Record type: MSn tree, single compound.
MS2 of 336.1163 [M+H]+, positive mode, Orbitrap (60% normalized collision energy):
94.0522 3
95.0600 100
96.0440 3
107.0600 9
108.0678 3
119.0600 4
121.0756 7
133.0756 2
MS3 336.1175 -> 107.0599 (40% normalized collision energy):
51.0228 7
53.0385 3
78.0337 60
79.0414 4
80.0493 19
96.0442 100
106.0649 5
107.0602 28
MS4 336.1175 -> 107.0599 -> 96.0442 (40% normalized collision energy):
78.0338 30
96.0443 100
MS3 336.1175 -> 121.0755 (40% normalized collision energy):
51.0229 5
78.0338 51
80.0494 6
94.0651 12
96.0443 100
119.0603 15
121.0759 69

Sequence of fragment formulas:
C16H19FN3O2S+ -(C10H12FNO2S)-> C6H7N2+
C16H19FN3O2S+ -(C9H10FNO2S)-> C7H9N2+
{"formula": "C16H18FN3O2S", "smiles": "O=S(=O)(c1ccc(F)c(C)c1)N1CCN(c2ccccn2)CC1"}
